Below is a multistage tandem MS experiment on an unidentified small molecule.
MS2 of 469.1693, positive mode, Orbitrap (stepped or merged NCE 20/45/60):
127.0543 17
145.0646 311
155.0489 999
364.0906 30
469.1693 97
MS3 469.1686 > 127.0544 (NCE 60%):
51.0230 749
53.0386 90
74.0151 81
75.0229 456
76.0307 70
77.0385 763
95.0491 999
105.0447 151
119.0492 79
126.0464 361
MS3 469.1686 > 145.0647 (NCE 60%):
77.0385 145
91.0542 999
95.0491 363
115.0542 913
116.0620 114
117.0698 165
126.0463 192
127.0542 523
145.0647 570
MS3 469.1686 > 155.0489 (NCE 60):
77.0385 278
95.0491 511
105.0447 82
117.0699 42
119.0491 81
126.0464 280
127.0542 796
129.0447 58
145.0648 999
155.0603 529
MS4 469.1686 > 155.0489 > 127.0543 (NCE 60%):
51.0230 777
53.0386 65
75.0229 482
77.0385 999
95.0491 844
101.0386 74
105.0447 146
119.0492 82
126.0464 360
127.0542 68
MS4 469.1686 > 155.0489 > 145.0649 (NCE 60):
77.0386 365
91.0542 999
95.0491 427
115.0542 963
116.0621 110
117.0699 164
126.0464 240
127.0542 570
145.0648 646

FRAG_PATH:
C27H25N4O2S+ -(C17H18N4O2S)-> C10H7+
C27H25N4O2S+ -(C16H18N4OS)-> C11H7O+ -(CO)-> C10H7+
Q: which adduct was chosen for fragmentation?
[M+H]+
What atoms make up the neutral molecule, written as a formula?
C27H24N4O2S
Ontology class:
Naphthalenes / Naphthalenecarboxylic acids and derivatives
Structure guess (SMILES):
O=C(Nc1ccccc1-c1cn2c(CN3CCC(O)C3)csc2n1)c1ccc2ccccc2c1
